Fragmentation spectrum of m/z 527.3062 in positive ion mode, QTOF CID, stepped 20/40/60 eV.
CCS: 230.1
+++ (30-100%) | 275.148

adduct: [2M+Na]+
formula: C12H20N4O2
precursor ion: C24H40N8NaO4+
